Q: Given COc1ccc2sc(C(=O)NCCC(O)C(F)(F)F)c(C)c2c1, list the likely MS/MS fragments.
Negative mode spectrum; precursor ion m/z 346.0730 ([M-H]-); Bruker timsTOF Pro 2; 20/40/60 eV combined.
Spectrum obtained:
> 30 %:
220.0438 [C11H10NO2S-]	346.0727 [C15H15F3NO3S-]	162.0147
5–30 %:
177.0381 [C10H9OS-]	276.0694 [C14H14NO3S-]	168.0286	111.0052	161.0064 [C9H5OS-]	68.9957 [CF3-]
≤ 5 %:
123.0057	112.0012
